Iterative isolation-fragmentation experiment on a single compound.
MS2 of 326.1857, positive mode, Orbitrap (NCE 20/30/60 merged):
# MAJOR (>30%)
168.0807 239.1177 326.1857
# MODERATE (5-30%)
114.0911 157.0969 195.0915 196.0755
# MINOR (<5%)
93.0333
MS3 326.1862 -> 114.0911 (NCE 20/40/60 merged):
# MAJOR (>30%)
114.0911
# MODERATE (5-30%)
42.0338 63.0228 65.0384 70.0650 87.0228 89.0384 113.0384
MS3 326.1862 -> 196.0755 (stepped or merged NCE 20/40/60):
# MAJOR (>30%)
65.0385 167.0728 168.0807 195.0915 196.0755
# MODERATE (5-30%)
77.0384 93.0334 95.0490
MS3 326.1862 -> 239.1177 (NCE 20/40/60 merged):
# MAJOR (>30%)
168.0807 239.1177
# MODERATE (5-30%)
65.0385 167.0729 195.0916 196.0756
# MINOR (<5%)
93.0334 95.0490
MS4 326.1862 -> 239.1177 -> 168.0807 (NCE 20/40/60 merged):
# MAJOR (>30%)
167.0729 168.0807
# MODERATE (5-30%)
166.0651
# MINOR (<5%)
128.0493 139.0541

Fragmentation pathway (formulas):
C19H24N3O2+ -(C13H12N2O)-> C6H12NO+
C19H24N3O2+ -(C6H14N2O)-> C13H10NO+
C19H24N3O2+ -(C4H9NO)-> C15H15N2O+ -(C3H5NO)-> C12H10N+
Q: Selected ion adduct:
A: [M+H]+
Q: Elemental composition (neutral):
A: C19H23N3O2
Q: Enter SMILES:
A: O=C(NCCN1CCOCC1)N(c1ccccc1)c1ccccc1
